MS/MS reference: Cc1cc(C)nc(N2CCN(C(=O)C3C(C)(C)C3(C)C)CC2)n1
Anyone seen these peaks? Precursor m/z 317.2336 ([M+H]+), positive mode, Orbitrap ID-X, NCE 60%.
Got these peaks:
41.0385(2.9) 55.0540(100.0) 57.0696(54.7) 69.0331(4.3) 69.0696(26.1) 70.0648(5.1) 83.0852(12.0) 84.0805(9.1) 97.1009(35.0) 124.0866(4.6) 125.0959(47.9) 150.1024(89.9) 193.1450(4.0)
